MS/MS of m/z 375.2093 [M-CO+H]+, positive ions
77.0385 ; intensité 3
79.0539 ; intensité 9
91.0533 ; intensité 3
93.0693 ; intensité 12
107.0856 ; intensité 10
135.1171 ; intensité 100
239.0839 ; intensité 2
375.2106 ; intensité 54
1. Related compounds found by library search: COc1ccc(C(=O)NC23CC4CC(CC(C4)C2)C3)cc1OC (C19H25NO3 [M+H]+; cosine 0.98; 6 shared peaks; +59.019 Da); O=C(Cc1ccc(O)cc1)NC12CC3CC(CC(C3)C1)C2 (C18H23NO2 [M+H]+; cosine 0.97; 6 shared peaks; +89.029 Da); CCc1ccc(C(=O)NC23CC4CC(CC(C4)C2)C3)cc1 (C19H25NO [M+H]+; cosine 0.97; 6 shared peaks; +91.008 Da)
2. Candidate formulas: C22H30N2O3S (-1.9 ppm), C22H33ClF2S (+2.4 ppm), C30H26O (-3.5 ppm), C14H27ClN10O2 (-9.3 ppm), C20H35ClN2S2 (+9.7 ppm); 102 CHNOPSFCl formulas within 10 ppm
3. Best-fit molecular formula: C22H30N2O3S
4. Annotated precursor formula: C21H31N2O2S+
5. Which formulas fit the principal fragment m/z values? 135.1171 C10H15+; 107.0856 C8H11+; 93.0693 C7H9+
6. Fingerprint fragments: 91.0533 = benzyl/tropylium; 77.0385 = phenyl
7. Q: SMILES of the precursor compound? O=C(N1CCN(S(=O)(=O)Cc2ccccc2)CC1)C12CC3CC(CC(C3)C1)C2
8. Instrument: Bruker timsTOF Pro 2
9. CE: 20/40/60 eV combined
10. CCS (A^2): 188.1
